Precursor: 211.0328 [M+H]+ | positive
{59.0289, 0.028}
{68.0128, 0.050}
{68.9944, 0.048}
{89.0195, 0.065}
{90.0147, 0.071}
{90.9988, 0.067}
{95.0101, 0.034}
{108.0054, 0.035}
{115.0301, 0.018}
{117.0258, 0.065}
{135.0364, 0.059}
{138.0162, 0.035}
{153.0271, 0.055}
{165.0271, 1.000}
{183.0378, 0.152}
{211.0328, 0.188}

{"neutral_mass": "210.0252", "candidate_formulas": "C7H9F2O3P (-1.0 ppm), C6H5F3N2O3 (+1.4 ppm), C8H9ClF2O2 (-1.9 ppm), C11H8ClFO (+3.6 ppm); 7 CHNOPSFCl formulas within 5 ppm", "formula": "C6H5F3N2O3", "precursor_ion": "C6H6F3N2O3+", "neutral_losses": "CO (carbon monoxide) to 183.0378, CH2O2 (formic acid (or H2O + CO)) to 165.0271", "groups": "carboxylic acid, lactam, trifluoromethyl", "smiles": "N1(CC(=O)O)N=C(C(F)(F)F)CC1=O", "instrument": "Orbitrap ID-X", "collision_energy": "merged NCE 20/30/60"}
